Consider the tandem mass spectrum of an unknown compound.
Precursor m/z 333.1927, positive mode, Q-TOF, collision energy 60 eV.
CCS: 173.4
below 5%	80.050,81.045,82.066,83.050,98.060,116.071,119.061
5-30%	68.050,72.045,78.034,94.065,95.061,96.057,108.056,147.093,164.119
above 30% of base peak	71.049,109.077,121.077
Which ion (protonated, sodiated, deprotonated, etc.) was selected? [M+H]+. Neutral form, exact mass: 332.1848. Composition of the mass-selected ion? C17H25N4O3+. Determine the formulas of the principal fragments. 121.077 C7H9N2+, 109.077 C6H9N2+, 71.049 C4H7O+. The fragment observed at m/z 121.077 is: C7H9N2+. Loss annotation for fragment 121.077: C10H16N2O3. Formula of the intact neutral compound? C17H24N4O3. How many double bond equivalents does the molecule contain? 8. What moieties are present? amide; aniline nitrogen; pyridine; piperazine. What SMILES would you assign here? O=C(NCCC(=O)N1CCN(c2ccccn2)CC1)C1CCCO1.
